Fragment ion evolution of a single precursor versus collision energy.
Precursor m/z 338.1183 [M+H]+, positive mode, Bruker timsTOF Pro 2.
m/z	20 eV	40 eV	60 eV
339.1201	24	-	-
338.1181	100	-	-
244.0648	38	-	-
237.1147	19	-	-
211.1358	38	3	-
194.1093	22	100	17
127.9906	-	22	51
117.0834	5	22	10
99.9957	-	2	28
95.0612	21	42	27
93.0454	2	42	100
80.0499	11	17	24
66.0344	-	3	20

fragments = 244.0648 C10H12ClFN3O+; 237.1147 C11H14FN4O+; 211.1358 C10H16FN4+; 194.1093 C10H13FN3+; 127.9906 C5H3ClNO+; 117.0834 C5H10FN2+; 80.0499 C5H6N+; 66.0344 C4H4N+
formula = C15H17ClFN5O
name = 4-chloro-N-{[(2S,4S)-4-fluoro-1-[(pyrimidin-5-yl)methyl]pyrrolidin-2-yl]methyl}-1H-pyrrole-2-carboxamide
smiles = O=C(NCC1CC(F)CN1Cc1cncnc1)c1cc(Cl)c[nH]1
